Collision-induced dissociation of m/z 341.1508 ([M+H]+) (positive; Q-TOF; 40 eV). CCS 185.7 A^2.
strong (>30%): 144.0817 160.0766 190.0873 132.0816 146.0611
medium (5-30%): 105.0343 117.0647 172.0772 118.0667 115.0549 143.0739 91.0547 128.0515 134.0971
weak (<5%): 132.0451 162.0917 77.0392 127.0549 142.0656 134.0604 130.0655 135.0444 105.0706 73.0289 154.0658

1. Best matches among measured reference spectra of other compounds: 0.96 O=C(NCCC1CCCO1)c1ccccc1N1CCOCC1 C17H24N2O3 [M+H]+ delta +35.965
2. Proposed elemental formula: C19H20N2O4
3. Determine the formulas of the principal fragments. 190.0873 C11H12NO2+; 160.0766 C10H10NO+; 144.0817 C10H10N+
4. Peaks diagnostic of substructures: 105.0343 = benzoyl; 91.0547 = benzyl/tropylium
5. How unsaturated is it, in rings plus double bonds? 11
6. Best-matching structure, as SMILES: O=C(O)c1ccc(CNC(=O)c2ccccc2N2CCOCC2)cc1
